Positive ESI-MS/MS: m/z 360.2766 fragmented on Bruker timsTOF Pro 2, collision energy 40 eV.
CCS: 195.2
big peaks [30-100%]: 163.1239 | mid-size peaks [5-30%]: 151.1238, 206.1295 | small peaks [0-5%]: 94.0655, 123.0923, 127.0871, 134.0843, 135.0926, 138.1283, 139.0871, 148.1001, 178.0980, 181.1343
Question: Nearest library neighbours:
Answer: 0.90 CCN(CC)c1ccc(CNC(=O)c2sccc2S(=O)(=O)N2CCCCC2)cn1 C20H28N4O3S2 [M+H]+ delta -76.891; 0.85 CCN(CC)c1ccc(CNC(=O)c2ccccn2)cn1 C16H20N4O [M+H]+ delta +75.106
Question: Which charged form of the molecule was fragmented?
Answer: [M+H]+
Question: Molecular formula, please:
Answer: C20H33N5O
Question: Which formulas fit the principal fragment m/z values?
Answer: 206.1295 C11H16N3O+, 181.1343 C10H17N2O+, 163.1239 C10H15N2+, 151.1238 C9H15N2+, 135.0926 C8H11N2+
Question: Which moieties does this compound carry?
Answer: tertiary amine, urea, pyridine, piperidine
Question: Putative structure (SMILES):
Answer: CCN(CC)c1ccc(CNC(=O)NC2CCN(CC3CC3)CC2)cn1
